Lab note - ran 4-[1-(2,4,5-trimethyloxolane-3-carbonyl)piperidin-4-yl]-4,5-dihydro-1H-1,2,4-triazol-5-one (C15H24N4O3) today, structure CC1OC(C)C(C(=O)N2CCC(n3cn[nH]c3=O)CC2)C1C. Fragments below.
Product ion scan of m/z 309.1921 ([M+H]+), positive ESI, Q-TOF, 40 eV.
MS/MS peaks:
{79.055, 30} (C6H7+); {84.082, 251} (C5H10N+); {86.036, 47} (C2H4N3O+); {95.086, 117} (C7H11+); {97.065, 999} (C6H9O+); {123.081, 28} (C8H11O+); {124.051, 35} (C5H6N3O+); {152.083, 69} (C7H10N3O+); {169.109, 499} (C7H13N4O+); {195.088, 135} (C8H11N4O2+)
CCS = 168.1
